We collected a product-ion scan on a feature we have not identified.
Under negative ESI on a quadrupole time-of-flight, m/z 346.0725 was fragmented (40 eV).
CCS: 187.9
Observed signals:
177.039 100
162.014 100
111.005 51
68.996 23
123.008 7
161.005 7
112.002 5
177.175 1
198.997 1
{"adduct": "[M-H]-", "fragments": "68.996 CF3-", "formula": "C15H16F3NO3S", "rdbe": "7", "smiles": "COc1ccc2sc(C(=O)NCCC(O)C(F)(F)F)c(C)c2c1"}
